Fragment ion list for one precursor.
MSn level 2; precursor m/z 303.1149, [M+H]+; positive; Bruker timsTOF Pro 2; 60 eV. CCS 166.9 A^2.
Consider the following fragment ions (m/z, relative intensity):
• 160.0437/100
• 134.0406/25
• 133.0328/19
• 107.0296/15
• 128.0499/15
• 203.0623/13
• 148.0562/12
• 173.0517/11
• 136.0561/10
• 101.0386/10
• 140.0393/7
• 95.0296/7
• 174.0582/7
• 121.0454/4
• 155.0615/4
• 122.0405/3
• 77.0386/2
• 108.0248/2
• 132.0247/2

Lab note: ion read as [M+H]+, so M = 303.1149 - 1.0073 = 302.1076 Da.
10 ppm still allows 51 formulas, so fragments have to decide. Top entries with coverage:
C16H15FN2O3 +3.2 ppm, 93%
C14H17F3N2S +3.9 ppm, 85%
C7H20FN6O2PS -4.6 ppm, 89%
C14H12F2N6 -5.1 ppm, 89%
C10H16FN6O2P +6.6 ppm, 93%
Tie-break: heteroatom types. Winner C16H15FN2O3 (+3.2 ppm, RDBE 10); runner-up C10H16FN6O2P needs more element kinds.
Interpreting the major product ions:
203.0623 C11H8FN2O+, loss of C5H8O2
173.0517 C10H6FN2+, loss of C6H10O3
160.0437 C9H5FN2+, loss of C7H11O3
95.0296 C6H4F+, loss of C10H12N2O3
Fragment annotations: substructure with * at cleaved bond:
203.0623 *c1nn(-c2ccccc2F)c(C)cc1=O
95.0296 *c1ccccc1F
Output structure Cc1cc(=O)c(C(=O)OCC2CC2)nn1-c1ccccc1F, formula C16H15FN2O3.
